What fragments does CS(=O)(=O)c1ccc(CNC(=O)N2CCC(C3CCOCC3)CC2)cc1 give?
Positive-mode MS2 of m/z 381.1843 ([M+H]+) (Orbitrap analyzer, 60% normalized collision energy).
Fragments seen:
44.0493 | 14 (C2H6N+); 55.0540 | 17 (C4H7+); 56.0492 | 24 (C3H6N+); 57.0696 | 8 (C4H9+); 67.0539 | 37 (C5H7+); 69.0696 | 10 (C5H9+); 70.0648 | 7 (C4H8N+); 79.0539 | 18 (C6H7+); 81.0695 | 34 (C6H9+); 82.0648 | 14 (C5H8N+); 84.0804 | 37 (C5H10N+); 91.0539 | 9 (C7H7+); 93.0696 | 22 (C7H9+); 95.0852 | 10 (C7H11+); 96.0804 | 7 (C6H10N+); 107.0488 | 55 (C7H7O+); 107.0853 | 13 (C8H11+); 109.1009 | 12 (C8H13+); 124.1118 | 12 (C8H14N+); 170.1540 | 100 (C10H20NO+)
